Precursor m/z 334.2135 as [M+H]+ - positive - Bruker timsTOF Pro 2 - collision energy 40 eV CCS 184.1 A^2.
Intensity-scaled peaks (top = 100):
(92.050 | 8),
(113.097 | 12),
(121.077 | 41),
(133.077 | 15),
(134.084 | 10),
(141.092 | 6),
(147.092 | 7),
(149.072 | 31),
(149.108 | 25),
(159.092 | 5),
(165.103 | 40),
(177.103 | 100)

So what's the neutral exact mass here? 333.2052. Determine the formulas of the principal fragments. 177.103 C10H13N2O+, 165.103 C9H13N2O+, 149.108 C9H13N2+, 149.072 C8H9N2O+, 121.077 C7H9N2+. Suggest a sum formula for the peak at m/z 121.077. C7H9N2+. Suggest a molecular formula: C18H27N3O3. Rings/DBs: 7. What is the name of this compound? 2-ethyl-N-{[2-(morpholin-4-yl)pyridin-3-yl]methyl}oxane-3-carboxamide. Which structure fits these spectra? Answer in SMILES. CCC1OCCCC1C(=O)NCc1cccnc1N1CCOCC1.
